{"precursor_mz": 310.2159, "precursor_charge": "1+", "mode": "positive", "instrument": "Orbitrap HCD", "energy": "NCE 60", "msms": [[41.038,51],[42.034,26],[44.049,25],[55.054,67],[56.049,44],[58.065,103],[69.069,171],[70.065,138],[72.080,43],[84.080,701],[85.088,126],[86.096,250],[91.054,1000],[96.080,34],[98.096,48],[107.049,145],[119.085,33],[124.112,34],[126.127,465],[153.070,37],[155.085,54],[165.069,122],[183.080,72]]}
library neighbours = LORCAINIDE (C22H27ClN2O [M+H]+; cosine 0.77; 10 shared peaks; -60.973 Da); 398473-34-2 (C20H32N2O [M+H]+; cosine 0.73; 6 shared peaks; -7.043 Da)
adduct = [M+H]+
neutral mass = 309.2093
candidate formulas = C21H27NO (-2.1 ppm), C16H27F4N (+2.1 ppm), C14H24FN7 (+2.9 ppm); 6 CHNOPSFCl formulas within 5 ppm
formula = C21H27NO
diagnostic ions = 91.054 = benzyl/tropylium; 84.080 = tetrahydropyridinium (piperidine type)
smiles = C1CCCN(C(C)COc2ccccc2Cc2ccccc2)C1
name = Benproperine
